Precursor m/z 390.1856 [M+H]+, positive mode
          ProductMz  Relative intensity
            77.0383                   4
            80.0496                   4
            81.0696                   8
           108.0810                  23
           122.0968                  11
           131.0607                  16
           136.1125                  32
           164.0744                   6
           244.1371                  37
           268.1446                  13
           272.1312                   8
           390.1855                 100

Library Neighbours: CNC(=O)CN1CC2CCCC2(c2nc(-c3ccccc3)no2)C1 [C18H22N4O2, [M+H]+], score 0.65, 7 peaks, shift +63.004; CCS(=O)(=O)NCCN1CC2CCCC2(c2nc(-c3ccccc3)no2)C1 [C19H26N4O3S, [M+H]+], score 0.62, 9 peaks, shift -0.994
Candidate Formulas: C13H27N9OS2 (+0.8 ppm), C20H27N3O3S (+2.6 ppm), C18H29F2N3S2 (+3.2 ppm), C22H28ClNO3 (+6.6 ppm), C14H32FN3O4S2 (-9.0 ppm); 89 CHNOPSFCl formulas within 10 ppm
Formula: C20H27N3O3S
Fragments: 244.1371 C12H22NO2S+, 136.1125 C9H14N+, 108.0810 C7H10N+
Diagnostic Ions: 77.0383 = phenyl
Groups: sulfone; tertiary amine; benzene ring; pyrrolidine
Smiles: CCCS(=O)(=O)CCN1CC2CCCC2(c2nc(-c3ccccc3)no2)C1
Instrument: Bruker timsTOF Pro 2
Collision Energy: 20/40/60 eV combined
Ccs: 191.6
